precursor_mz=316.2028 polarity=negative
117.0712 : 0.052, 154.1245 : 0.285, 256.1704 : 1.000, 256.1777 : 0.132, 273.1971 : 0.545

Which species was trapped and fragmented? [M-H]-. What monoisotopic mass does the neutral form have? 317.2103. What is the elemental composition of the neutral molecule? C18H27N3O2. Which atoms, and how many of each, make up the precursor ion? C18H26N3O2-. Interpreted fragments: 273.1971 C17H25N2O-; 256.1704 C17H22NO-; 154.1245 C9H16NO-. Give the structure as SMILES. Cc1cccc(C(CC(=O)NC2CCCCCC2)NC(N)=O)c1. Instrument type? Bruker timsTOF Pro 2. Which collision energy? stepped 20/40 eV. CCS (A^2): 183.1.
